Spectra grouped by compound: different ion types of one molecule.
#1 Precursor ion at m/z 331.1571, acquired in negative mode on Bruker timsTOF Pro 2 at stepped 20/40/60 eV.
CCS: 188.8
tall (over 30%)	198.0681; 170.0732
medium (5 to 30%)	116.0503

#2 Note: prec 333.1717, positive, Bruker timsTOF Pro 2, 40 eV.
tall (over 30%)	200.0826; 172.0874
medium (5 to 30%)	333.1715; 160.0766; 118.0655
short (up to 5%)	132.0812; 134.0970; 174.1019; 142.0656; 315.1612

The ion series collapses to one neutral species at 332.1644 from 331.1571 as [M-H]-; 332.1644 from 333.1717 as [M+H]+.
Formula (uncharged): C20H20N4O. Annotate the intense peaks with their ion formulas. from the [M-H]- precursor, 198.0681 C11H8N3O-; 170.0732 C10H8N3-; 116.0503 C8H6N-. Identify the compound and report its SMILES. CC1Cc2ccccc2N1C(=O)Cc1nnc(-c2ccccc2)n1C.
